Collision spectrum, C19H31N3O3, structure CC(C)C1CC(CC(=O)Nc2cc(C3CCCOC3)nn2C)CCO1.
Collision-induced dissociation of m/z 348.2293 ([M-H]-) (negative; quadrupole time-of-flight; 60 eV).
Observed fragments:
M/Z, Abund
95.050, 2
135.080, 2
165.091, 100
178.099, 21
180.115, 37
192.078, 4
